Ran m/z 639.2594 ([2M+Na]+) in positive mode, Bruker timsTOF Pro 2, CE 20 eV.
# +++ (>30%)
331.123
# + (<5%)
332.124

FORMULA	C16H18F2N2O2
PRECURSOR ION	C32H36F4N4NaO4+
